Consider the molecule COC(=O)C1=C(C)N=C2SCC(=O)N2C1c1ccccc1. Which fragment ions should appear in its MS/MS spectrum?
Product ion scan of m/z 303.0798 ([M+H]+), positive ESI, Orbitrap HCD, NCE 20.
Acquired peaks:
+++ [30-100%] at m/z 303.080 [C15H15N2O3S+], 271.053 [C14H11N2O2S+].
++ [5-30%] at m/z 155.049 [C11H7O+], 187.075 [C12H11O2+], 142.991, 117.012 [C3H5N2OS+], 197.071 [C12H9N2O+].
+ [0-5%] at m/z 243.058 [C13H11N2OS+], 225.033 [C9H9N2O3S+].
